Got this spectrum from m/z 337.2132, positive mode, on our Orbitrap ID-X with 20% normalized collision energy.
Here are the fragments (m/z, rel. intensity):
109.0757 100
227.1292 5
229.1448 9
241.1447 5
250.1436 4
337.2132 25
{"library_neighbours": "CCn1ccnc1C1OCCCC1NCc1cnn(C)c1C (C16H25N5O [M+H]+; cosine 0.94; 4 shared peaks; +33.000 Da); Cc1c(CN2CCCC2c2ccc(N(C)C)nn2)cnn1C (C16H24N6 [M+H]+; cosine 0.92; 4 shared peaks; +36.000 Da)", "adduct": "[M+H]+", "formula": "C19H24N6", "smiles": "Cc1c(CN2CCC(c3nncn3-c3ccccc3)CC2)cnn1C"}
